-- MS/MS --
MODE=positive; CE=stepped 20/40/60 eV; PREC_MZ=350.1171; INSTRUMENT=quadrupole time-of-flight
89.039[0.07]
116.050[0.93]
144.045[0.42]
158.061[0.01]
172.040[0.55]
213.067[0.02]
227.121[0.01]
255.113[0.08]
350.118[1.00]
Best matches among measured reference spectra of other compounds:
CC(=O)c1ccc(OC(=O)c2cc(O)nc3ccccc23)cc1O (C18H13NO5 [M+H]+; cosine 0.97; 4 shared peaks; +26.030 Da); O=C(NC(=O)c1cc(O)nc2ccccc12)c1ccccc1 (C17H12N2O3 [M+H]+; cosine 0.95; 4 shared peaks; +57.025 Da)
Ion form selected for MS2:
[M+H]+
Anyone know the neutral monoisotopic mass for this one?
349.1096
Candidate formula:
C16H19N3O4S
Composition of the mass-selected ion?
C16H20N3O4S+
Annotate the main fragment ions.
172.040 C10H6NO2+, 144.045 C9H6NO+, 116.050 C8H6N+
From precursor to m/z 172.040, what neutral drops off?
C6H14N2O2S
SMILES:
c1cccc2nc(O)cc(C(=O)N3CCCC(NS(C)(=O)=O)C3)c12
